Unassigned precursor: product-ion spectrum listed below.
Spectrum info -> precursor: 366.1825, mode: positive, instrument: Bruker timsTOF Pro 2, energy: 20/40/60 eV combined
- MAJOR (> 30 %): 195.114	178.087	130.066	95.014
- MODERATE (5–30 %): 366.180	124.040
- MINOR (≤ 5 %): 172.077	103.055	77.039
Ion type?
[M+H]+
Anyone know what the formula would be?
C21H23N3O3
Suggested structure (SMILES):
O=C(CCc1c[nH]c2ccccc12)NC1CCN(C(=O)c2ccco2)CC1
